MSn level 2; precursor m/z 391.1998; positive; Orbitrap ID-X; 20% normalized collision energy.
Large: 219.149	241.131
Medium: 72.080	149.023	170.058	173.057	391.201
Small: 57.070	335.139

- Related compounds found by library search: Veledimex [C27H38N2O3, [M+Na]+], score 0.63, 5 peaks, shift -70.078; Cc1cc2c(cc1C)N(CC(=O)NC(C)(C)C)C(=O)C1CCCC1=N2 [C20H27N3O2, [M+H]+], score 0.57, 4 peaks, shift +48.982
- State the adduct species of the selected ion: [M+Na]+
- Top-ranked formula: C22H28N2O3
- Molecular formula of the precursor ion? C22H28N2NaO3+
- Do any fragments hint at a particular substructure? 57.070 = butyl cation
- Identify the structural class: Benzenoids > Benzene and substituted derivatives > Benzoic acids and derivatives
- Molecular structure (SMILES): COc1cccc(C(=O)NN(C(=O)c2cc(C)cc(C)c2)C(C)(C)C)c1C
- Which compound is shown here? Methoxyfenozide
